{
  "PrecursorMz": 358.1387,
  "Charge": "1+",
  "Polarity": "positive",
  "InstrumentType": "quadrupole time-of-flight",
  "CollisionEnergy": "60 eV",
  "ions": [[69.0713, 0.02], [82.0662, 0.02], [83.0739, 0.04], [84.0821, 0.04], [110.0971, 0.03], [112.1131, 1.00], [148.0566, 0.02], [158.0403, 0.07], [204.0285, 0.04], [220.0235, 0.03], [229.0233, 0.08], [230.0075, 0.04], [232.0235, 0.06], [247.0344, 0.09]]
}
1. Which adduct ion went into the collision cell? [M+H]+
2. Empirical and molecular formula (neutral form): C19H20FN3OS
3. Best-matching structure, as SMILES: CC1CCCN(Cc2nc3cc(-c4ccc(F)cc4)sc3c(=O)[nH]2)C1
